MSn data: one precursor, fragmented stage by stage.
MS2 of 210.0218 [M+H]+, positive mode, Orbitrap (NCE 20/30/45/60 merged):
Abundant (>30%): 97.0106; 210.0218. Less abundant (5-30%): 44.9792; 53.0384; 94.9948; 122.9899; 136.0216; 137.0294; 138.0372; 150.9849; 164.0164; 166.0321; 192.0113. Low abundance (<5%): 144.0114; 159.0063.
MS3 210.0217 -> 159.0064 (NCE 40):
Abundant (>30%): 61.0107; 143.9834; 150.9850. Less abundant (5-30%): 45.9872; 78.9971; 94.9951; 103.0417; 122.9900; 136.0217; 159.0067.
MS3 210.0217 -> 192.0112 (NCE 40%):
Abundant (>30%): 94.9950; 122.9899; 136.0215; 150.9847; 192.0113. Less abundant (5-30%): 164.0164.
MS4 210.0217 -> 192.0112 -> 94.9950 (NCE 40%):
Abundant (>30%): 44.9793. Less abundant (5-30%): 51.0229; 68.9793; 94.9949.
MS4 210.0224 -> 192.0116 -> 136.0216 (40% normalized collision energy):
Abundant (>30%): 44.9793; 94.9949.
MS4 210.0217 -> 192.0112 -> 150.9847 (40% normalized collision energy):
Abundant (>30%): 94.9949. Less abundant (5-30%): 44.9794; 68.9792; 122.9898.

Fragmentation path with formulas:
C9H8NO3S+ -(H2O)-> C9H6NO2S+ -(C2O2)-> C7H6NS+
C9H8NO3S+ -(H2O)-> C9H6NO2S+ -(C2H3N)-> C7H3O2S+
FORMULA	C9H7NO3S
SMILES	Cc1nc(-c2cc(C(=O)O)co2)cs1
